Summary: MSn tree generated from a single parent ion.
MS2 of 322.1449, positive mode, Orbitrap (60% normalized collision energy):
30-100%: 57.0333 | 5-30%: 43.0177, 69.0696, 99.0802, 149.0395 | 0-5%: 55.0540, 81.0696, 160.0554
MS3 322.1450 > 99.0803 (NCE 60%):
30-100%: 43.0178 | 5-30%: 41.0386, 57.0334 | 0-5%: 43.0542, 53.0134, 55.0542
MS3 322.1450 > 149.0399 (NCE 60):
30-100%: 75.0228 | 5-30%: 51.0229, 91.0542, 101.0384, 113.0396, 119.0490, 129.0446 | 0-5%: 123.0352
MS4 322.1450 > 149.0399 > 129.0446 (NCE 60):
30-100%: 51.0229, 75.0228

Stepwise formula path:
C17H21FNO4+ -(C11H10FNO3)-> C6H11O+
C17H21FNO4+ -(C8H15NO3)-> C9H6FO+
Question: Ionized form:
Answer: [M+H]+
Question: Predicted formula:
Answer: C17H20FNO4
Question: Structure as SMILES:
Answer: CC1(C(=O)N2CCc3cc(F)c(C(=O)O)cc3C2)CCCOC1
